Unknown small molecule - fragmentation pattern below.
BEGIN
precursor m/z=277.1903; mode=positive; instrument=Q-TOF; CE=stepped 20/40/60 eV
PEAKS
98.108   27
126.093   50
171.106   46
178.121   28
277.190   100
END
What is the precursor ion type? [M+H]+. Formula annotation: C16H24N2O2. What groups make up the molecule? amide, secondary amine, benzene ring, piperidine. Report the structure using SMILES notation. Cc1cccc(OCCNC(=O)C2CCCNC2C)c1.
